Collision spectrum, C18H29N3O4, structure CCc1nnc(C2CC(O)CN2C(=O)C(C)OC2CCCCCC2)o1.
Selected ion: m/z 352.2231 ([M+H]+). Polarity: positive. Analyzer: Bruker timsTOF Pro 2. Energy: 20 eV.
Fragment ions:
86.0612; 0.13
158.0823; 0.05
184.1087; 0.21
238.1196; 0.04
256.1299; 1.00
352.2241; 0.05
